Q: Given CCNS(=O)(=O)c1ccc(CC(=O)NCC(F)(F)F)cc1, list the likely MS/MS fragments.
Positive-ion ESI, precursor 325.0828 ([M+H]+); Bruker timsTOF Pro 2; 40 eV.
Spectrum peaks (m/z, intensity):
MZ|I
77.038|131
79.054|310
89.039|1000
91.054|167
100.037|55
107.049|108
110.022|412
117.034|96
118.065|36
133.053|40
148.056|45
176.052|35
188.069|515
196.057|144
216.064|523
244.070|47
CCS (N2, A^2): 173.5
